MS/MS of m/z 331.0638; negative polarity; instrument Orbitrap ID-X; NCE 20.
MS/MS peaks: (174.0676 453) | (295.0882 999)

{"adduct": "[M+Cl]-", "formula": "C12H16N4O3S", "fragments": "295.0882 C12H15N4O3S-, 174.0676 C9H8N3O-", "smiles": "CS(=O)(=O)NCCn1cc(C(O)c2ccccc2)nn1"}
